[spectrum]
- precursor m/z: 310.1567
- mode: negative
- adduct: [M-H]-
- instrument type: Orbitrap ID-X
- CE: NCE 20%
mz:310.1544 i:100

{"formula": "C18H21N3O2", "smiles": "CN(CCCNc1cccc2c1NC(=O)CO2)c1ccccc1"}
